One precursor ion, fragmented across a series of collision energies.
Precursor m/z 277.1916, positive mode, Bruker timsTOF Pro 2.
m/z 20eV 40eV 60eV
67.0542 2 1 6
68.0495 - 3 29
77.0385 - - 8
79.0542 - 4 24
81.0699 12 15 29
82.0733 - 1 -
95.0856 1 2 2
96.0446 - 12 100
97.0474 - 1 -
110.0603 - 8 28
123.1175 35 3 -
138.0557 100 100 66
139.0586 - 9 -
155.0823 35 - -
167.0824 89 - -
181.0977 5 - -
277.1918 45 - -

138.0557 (C7H8NO2+) dominates at low energy and 96.0446 (C5H6NO+) at high energy.
Which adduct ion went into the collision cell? [M+H]+. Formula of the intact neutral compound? C16H24N2O2. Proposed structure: CCc1nc(C(=O)N2CC3(CCC3)C2C(C)C)c(C)o1.
